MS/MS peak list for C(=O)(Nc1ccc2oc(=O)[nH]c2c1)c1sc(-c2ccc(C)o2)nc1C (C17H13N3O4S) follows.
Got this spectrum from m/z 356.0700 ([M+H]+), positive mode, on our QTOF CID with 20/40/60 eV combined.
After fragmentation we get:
# low abundance
178.033 [C9H8NOS+],136.022 [C7H6NS+],139.037,123.014,126.004,100.022 [C4H6NS+],150.038 [C8H8NS+],314.060 [C15H12N3O3S+]
# less abundant
138.038 [C7H8NS+],137.030 [C7H7NS+],180.049 [C9H10NOS+],125.006,152.054 [C8H10NS+],164.017 [C8H6NOS+],206.028 [C10H8NO2S+],108.045 [C6H6NO+]
# abundant
356.071 [C17H14N3O4S+]
Ion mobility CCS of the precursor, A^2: 187.0
